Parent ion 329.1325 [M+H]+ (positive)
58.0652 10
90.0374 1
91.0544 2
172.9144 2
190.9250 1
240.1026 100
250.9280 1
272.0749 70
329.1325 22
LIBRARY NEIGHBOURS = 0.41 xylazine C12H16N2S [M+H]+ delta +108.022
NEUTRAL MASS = 328.1245
CANDIDATE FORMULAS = C14H23ClF2O4 (-0.2 ppm), C18H20N2O2S (+2.1 ppm), C15H18F6O (-2.9 ppm); 29 CHNOPSFCl formulas within 5 ppm
FORMULA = C18H20N2O2S
FRAGMENTS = 272.0749 C15H14NO2S+; 240.1026 C15H14NO2+; 58.0652 C3H8N+
RDBE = 10
SMILES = COc1ccc2nc3ccc(OC)cc3c(SCCCN)c2c1
INSTRUMENT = Orbitrap ID-X
COLLISION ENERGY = NCE 20%
